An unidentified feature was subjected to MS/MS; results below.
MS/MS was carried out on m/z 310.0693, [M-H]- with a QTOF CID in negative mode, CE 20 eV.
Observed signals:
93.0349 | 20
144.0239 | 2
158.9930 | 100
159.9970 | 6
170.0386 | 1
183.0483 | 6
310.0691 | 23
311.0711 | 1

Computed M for [M-H]-: 310.0693 + 1.0073 = 311.0766
With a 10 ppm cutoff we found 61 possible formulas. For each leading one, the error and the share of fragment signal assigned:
C13H17N3O2S2 +1.1 ppm, 99%
C12H19ClFNO3S +2.4 ppm, 99%
C11H19FNO4PS +3.0 ppm, 99%
C8H9F4N7O2 +3.8 ppm, 99%
C15H18ClNO2S +6.1 ppm, 99%
Both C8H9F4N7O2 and C13H17N3O2S2 rationalize the MS/MS pattern to the same extent, and the correct formula is C13H17N3O2S2 (+1.1 ppm, RDBE 7).
Given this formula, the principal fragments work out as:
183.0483 C9H11O2S-, loss of C4H5N3S
93.0349 C6H5O-, loss of C7H11N3OS2
Identity: 1-{[5-(ethylamino)-1,3,4-thiadiazol-2-yl]sulfanyl}-3-phenoxypropan-2-ol, C13H17N3O2S2, structure CCNc1nnc(SCC(O)COc2ccccc2)s1.
